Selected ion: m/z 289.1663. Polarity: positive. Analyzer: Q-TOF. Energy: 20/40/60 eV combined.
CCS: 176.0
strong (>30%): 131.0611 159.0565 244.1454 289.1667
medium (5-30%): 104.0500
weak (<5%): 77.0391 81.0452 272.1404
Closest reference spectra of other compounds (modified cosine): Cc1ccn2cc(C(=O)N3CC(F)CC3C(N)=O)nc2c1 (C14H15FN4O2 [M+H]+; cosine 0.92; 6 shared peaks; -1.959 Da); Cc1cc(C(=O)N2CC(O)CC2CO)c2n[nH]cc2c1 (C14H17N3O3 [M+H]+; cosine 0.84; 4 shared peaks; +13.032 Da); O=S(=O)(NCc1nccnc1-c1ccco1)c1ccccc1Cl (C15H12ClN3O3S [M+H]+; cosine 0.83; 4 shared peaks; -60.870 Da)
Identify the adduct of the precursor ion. [M+H]+
What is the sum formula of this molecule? C15H20N4O2
Give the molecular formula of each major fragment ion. 244.1454 C14H18N3O+, 159.0565 C9H7N2O+, 131.0611 C8H7N2+
Q: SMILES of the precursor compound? Cc1c(C(=O)NC(C(N)=O)C(C)(C)C)ccc2cncn12
